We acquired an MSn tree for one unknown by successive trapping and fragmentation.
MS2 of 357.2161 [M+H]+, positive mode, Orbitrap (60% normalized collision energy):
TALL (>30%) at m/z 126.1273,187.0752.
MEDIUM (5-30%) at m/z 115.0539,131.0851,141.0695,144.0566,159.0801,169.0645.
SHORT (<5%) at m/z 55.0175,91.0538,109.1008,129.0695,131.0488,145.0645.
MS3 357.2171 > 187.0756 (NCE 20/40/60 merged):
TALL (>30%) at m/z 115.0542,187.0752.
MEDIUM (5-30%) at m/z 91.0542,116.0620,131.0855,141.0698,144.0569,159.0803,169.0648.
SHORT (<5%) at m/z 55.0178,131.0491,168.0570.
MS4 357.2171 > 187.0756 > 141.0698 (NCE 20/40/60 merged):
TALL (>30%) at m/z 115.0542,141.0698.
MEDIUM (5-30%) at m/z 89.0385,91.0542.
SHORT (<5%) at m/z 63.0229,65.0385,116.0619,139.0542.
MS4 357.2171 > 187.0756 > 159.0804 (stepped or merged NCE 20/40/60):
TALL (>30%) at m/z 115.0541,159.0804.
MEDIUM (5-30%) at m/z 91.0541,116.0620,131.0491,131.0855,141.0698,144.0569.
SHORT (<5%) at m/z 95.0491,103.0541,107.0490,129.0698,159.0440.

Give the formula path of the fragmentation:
C21H29N2O3+ -(C9H18N2O)-> C12H11O2+ -(CH2O2)-> C11H9+
C21H29N2O3+ -(C9H18N2O)-> C12H11O2+ -(CO)-> C11H11O+
Composition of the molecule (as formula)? C21H28N2O3
Deduced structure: C12(CCOc3ccccc31)CC2C(=O)NC1(C(N)=O)CCC(C)(C)CC1
